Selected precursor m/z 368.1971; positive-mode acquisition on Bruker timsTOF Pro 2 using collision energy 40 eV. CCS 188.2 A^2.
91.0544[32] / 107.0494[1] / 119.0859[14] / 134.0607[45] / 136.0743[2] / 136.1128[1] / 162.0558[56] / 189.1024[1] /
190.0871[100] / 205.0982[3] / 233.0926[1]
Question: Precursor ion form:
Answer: [M+H]+
Question: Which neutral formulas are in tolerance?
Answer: C21H25N3O3 (+0.6 ppm), C16H26ClN7O (+3.0 ppm), C11H26FN9O2S (-4.3 ppm), C21H25F4N (-6.8 ppm); 47 CHNOPSFCl formulas within 10 ppm
Question: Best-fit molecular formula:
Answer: C21H25N3O3
Question: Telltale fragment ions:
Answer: 91.0544 = benzyl/tropylium
Question: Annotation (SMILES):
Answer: CC(CNC(=O)NCCCN1C(=O)COc2ccccc21)c1ccccc1
